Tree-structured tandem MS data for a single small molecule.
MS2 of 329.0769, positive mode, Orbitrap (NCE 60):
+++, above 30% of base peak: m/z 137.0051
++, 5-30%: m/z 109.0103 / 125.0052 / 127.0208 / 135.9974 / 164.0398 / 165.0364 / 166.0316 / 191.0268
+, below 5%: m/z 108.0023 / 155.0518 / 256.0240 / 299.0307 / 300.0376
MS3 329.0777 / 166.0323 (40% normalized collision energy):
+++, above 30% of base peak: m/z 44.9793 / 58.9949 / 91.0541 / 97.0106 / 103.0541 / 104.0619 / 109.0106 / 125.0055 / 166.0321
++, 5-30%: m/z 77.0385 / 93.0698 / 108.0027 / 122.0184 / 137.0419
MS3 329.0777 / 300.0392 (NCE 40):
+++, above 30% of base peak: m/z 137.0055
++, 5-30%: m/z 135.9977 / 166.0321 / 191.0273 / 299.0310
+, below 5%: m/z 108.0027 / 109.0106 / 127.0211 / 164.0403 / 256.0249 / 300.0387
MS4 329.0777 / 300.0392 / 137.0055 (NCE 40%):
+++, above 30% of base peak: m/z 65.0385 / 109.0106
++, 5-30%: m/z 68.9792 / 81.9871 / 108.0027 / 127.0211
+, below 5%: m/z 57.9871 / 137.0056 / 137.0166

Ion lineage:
C17H17N2OS2+, minus C9H9NS gives C8H8NOS+
C17H17N2OS2+, minus C2H5 gives C15H12N2OS2+, minus C8H7N2S gives C7H5OS+
- Ion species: [M+H]+
- Molecular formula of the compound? C17H16N2OS2
- Structure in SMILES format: c1(NC(=O)c2cccc(SCC)c2)ccc2nc(C)sc2c1
